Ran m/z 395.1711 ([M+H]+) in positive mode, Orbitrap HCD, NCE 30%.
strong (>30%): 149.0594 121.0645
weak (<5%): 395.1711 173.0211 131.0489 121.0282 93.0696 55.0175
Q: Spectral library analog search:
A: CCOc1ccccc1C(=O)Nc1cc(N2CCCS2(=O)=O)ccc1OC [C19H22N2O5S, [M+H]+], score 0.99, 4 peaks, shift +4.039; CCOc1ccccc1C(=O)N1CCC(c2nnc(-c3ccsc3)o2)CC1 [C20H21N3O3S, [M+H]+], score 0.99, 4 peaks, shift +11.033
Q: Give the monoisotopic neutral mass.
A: 394.1641
Q: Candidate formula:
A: C21H22N4O4
Q: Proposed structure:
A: N1(C(=O)c2ccccc2OCC)CCC(n2c(=O)[nH]c3ncccc3c2=O)CC1
